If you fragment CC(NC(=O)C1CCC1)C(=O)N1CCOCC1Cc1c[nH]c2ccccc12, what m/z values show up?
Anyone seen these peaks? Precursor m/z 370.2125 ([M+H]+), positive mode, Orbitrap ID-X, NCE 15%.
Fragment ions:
S [> 30 %]: 217.1337 [C13H17N2O+]
M [5–30 %]: 154.0861 [C8H12NO2+],86.0600 [C4H8NO+]
W [≤ 5 %]: 132.0808 [C9H10N+]
